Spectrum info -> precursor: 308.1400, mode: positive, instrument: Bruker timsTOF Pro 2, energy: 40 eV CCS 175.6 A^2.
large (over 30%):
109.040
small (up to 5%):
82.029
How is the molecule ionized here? [M+H]+. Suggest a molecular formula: C18H17N3O2. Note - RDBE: 12. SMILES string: Cc1ccc(Oc2ccccc2NC(=O)c2cnn(C)c2)cc1.
